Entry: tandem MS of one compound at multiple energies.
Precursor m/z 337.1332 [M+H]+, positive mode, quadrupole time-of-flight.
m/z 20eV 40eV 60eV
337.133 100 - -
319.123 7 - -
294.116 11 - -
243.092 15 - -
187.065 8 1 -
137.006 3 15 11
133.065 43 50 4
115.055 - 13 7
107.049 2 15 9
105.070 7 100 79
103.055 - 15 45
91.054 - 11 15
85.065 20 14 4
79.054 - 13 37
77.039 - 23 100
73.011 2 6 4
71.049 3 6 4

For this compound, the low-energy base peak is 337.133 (C15H21N4O3S+) and the high-energy base peak is 77.039 (C6H5+).
1. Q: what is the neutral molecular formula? C15H20N4O3S
2. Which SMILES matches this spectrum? OC(COc1ccccc1)CSc1nnnn1CC1CCCO1
